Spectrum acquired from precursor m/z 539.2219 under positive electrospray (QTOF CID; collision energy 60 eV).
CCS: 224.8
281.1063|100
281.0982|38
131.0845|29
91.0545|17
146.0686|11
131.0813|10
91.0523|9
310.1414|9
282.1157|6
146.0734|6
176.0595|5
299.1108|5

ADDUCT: [2M+Na]+
NEUTRAL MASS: 258.1168
FORMULA: C15H15FN2O
FRAGMENTS: 281.1063 C15H15FN2NaO+
SMILES: CN(CC1CC1)C(=O)c1cc(F)cc2cccnc12
